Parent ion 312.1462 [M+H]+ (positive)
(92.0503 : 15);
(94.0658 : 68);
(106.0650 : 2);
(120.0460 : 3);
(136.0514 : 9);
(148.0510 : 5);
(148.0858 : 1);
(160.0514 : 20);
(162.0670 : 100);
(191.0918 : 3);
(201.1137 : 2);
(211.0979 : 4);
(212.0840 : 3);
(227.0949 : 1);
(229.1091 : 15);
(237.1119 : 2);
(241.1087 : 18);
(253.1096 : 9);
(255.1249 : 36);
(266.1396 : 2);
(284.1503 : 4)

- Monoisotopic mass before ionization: 311.1382
- Formula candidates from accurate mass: C13H26FNO2S2 (+0.1 ppm), C16H17N5O2 (+2.2 ppm), C9H22FN7S2 (+8.7 ppm), C14H27Cl2NO2 (-9.5 ppm); 28 CHNOPSFCl formulas within 10 ppm
- Which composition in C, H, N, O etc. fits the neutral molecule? C16H17N5O2
- Give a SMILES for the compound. Cc1cccc(C(=O)Nc2ccc(N3CCNC(=O)C3)nc2)n1
- MS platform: Bruker timsTOF Pro 2
- Collision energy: 40 eV
- CCS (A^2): 181.1
